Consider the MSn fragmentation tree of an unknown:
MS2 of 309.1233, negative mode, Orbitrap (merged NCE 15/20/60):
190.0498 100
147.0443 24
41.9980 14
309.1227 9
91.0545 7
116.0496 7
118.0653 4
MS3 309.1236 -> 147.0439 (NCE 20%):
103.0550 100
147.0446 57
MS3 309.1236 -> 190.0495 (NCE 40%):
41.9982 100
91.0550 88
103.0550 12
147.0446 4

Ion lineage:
C18H17N2O3- -(C8H9N)-> C10H8NO3-
adduct: [M-H]-
formula: C18H18N2O3
smiles: O=C(O)C(Cc1ccccc1)NC(=O)N1CCc2ccccc21
